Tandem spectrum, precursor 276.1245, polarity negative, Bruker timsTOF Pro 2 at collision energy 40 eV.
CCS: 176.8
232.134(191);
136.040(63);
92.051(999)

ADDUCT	[M-H]-
CANDIDATE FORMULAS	C15H19NO4 (+1.3 ppm), C13H21F2NOS (+2.1 ppm), C16H15N5 (-3.5 ppm), C10H20ClN5O2 (+4.4 ppm), C8H16FN7O3 (+6.9 ppm); 14 CHNOPSFCl formulas within 10 ppm
FORMULA	C15H19NO4
PRECURSOR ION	C15H18NO4-
SMILES	O=C(CCC1CCOCC1)Nc1ccc(C(=O)O)cc1
